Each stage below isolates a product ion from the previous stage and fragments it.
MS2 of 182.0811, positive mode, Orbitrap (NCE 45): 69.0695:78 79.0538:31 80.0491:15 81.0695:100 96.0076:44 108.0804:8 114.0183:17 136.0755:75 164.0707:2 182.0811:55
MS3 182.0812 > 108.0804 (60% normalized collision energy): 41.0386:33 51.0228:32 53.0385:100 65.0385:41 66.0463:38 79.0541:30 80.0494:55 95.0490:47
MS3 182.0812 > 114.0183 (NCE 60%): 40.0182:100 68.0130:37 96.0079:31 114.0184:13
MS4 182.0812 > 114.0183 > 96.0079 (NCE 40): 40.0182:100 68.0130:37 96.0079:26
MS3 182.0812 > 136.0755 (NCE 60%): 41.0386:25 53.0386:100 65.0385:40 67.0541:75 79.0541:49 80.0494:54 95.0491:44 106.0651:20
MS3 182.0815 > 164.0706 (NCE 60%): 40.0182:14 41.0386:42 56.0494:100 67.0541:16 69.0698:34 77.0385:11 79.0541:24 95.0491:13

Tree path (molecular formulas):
C9H12NO3+ -(C2H2O3)-> C7H10N+
C9H12NO3+ -(C5H8)-> C4H4NO3+ -(H2O)-> C4H2NO2+
C9H12NO3+ -(CH2O2)-> C8H10NO+
C9H12NO3+ -(H2O)-> C9H10NO2+
ADDUCT	[M+H]+
FORMULA	C9H11NO3
SMILES	O=C(O)c1coc(C2CCCC2)n1
